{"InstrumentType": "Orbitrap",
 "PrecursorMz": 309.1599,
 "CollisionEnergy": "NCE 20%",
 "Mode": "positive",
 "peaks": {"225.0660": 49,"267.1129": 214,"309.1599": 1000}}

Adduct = [M+H]+
Candidate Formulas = C11H21F5N2O2 (+1.0 ppm), C12H20N8S (-1.8 ppm), C16H24ClF3 (+2.5 ppm), C14H23F3N2S (-2.5 ppm), C13H26Cl2N4 (-2.7 ppm); 14 CHNOPSFCl formulas within 5 ppm
Formula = C12H20N8S
Precursor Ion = C12H21N8S+
Class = Organoheterocyclic compounds > Triazines > Aminotriazines
Groups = thioether
Smiles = CSc1ncn(-c2nc(NC(C)C)nc(NC(C)C)n2)n1
Name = 6-[3-(METHYLSULFANYL)-1H-1,2,4-TRIAZOL-1-YL]-N2,N4-BIS(PROPAN-2-YL)-1,3,5-TRIAZINE-2,4-DIAMINE
